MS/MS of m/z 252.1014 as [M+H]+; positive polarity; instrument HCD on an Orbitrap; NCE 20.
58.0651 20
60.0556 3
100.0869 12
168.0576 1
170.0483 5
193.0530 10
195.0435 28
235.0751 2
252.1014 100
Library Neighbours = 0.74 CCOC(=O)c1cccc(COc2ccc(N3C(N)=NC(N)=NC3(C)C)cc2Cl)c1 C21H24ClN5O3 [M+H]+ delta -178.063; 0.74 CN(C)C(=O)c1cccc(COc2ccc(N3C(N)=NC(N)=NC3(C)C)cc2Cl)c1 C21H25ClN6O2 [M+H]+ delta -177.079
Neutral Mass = 251.0938
Formula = C11H14ClN5
Fragments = 195.0435 C8H8ClN4+; 193.0530 C10H10ClN2+; 170.0483 C7H9ClN3+; 100.0869 C4H10N3+; 58.0651 C3H8N+
Groups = aniline nitrogen; guanidine; benzene ring; aryl chloride
Name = Cycloguanil
Smiles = CC1(C)N=C(N)N=C(N)N1c1ccc(Cl)cc1
